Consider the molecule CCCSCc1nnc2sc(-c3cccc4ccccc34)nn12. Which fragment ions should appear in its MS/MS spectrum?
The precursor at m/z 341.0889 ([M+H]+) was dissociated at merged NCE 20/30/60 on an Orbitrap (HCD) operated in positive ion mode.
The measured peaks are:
- 30-100%: 83.990, 265.054, 341.088
- 5-30%: 56.979, 154.065, 171.027, 210.037, 237.048
